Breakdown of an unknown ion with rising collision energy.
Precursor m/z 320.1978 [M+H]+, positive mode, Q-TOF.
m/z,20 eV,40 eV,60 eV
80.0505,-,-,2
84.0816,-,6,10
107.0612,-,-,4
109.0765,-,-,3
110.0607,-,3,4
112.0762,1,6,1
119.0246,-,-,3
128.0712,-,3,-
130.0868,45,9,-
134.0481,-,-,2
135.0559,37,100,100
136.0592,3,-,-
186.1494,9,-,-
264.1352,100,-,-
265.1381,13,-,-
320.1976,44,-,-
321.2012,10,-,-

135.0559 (C7H7N2O+) becomes the base peak at high energy, while 264.1352 (C13H18N3O3+) holds that role at low energy.
Fragments: 264.1352 C13H18N3O3+; 135.0559 C7H7N2O+; 130.0868 C6H12NO2+
Formula: C17H25N3O3
Smiles: Cc1cnccc1NC(=O)N1CCCC(C(=O)OC(C)(C)C)C1
